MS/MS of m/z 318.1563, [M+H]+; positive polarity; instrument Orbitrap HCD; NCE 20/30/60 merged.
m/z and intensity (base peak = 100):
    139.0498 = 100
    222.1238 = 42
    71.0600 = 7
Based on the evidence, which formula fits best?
C15H19N5O3
In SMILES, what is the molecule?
COc1nn(C)cc1C(=O)N1CCCC(Oc2ccncn2)C1
